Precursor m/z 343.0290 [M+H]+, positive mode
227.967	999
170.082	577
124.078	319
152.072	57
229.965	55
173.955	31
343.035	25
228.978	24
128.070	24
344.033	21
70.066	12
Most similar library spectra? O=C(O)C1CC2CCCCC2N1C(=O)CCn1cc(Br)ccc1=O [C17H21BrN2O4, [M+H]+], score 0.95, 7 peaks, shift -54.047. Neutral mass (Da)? 342.0215. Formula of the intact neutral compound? C13H15BrN2O4. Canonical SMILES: O=C(O)C1CCCN1C(=O)CCn1cc(Br)ccc1=O. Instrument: Bruker timsTOF Pro 2. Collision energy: 20 eV. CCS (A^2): 166.2.
